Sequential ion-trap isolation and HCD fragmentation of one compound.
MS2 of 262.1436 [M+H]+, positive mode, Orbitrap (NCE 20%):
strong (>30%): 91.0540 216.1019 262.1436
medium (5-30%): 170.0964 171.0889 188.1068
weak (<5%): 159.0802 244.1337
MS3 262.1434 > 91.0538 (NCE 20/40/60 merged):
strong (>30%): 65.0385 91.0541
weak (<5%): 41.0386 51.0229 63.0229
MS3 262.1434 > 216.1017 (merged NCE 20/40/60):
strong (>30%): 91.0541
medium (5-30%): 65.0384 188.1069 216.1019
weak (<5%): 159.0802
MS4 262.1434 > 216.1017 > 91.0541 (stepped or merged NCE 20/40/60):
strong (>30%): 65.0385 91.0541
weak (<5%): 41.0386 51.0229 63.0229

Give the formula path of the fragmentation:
C15H20NO3+ -(C8H13NO3)-> C7H7+
C15H20NO3+ -(C2H6O)-> C13H14NO2+ -(C6H7NO2)-> C7H7+
Molecular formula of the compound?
C15H19NO3
Compound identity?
Ethyl 1-benzyl-3-oxopiperidine-4-carboxylate
Elucidated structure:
CCOC(=O)C1CCN(Cc2ccccc2)CC1=O
